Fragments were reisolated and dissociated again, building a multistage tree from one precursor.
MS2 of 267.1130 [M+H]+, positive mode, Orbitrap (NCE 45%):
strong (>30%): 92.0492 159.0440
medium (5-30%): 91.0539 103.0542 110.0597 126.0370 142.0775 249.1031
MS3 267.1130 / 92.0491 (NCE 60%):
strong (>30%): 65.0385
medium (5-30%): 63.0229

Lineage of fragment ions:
C16H15N2O2+, minus C10H9NO2 gives C6H6N+
- From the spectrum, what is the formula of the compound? C16H14N2O2
- Best-matching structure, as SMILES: Cc1cccc2cc(C(=O)NCc3cccnc3)oc12
